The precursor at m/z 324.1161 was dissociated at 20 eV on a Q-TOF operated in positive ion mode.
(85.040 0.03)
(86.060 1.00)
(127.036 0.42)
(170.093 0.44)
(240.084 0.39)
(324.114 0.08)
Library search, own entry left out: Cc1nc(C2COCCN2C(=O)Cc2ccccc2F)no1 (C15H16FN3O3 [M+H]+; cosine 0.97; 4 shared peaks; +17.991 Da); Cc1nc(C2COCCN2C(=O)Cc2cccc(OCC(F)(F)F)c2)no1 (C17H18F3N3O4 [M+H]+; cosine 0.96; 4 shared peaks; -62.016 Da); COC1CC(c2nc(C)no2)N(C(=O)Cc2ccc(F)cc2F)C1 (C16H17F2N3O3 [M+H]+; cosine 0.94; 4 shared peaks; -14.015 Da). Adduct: [M+H]+. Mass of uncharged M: 323.1081. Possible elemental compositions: C15H15F2N3O3 (+2.1 ppm), C20H18ClNO (+3.5 ppm), C10H18FN5O4S (+7.6 ppm); 55 CHNOPSFCl formulas within 10 ppm. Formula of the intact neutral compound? C15H15F2N3O3. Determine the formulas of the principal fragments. 240.084 C12H12F2NO2+, 127.036 C7H5F2+, 86.060 C4H8NO+. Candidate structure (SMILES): Cc1noc(C2COCCN2C(=O)Cc2ccc(F)cc2F)n1.
